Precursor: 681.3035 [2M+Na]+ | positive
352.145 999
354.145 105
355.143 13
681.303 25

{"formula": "C18H23N3OS", "instrument": "Bruker timsTOF Pro 2", "collision_energy": "stepped 20/40/60 eV", "ccs": "259.6"}
